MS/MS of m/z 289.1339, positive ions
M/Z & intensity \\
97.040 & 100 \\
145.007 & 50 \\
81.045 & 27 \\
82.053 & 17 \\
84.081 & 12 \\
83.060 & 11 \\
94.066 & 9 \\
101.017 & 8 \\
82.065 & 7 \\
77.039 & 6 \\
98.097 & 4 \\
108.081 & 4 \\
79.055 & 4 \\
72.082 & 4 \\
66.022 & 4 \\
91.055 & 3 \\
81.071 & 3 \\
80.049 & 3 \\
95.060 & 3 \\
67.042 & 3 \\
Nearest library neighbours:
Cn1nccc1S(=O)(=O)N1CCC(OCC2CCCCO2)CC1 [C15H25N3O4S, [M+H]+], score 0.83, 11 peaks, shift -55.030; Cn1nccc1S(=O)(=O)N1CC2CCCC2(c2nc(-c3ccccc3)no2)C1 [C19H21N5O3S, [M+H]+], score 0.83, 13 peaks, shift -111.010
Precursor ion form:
[M+H]+
Exact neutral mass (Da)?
288.1256
Possible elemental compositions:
C16H17FN2O2 (-2.7 ppm), C11H20N4O3S (+3.5 ppm), C9H17FN8S (-5.1 ppm), C14H16F4N2 (+5.8 ppm), C10H23Cl2FN4 (-6.1 ppm); 27 CHNOPSFCl formulas within 10 ppm
Formula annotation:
C11H20N4O3S
Product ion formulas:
145.007 C4H5N2O2S+; 101.017 C3H5N2S+; 94.066 C6H8N+; 84.081 C5H10N+; 83.060 C4H7N2+; 82.065 C5H8N+; 82.053 C4H6N2+; 81.045 C4H5N2+
Predicted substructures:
secondary amine, sulfonamide, morpholine, pyrazole
SMILES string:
Cn1nccc1S(=O)(=O)NCC1CNCC(C)(C)O1
Instrument:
Bruker timsTOF Pro 2
Which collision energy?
60 eV
CCS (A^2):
164.4
